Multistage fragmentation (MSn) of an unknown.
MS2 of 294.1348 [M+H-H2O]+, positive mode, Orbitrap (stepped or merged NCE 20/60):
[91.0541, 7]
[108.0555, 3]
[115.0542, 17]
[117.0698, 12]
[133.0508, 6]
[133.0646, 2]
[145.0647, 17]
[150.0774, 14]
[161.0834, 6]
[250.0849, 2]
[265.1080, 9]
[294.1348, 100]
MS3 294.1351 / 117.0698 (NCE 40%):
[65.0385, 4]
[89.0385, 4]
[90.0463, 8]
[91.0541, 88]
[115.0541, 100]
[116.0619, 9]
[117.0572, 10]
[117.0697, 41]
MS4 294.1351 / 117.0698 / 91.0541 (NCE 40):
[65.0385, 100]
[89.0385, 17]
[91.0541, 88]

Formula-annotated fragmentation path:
C16H16N5O+, minus C7H7N5O gives C9H9+, minus C2H2 gives C7H7+
Q: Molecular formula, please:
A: C16H17N5O2
Q: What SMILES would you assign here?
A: Cn1cnc2c(NCC(O)c3ccc4c(c3)CCO4)ncnc21
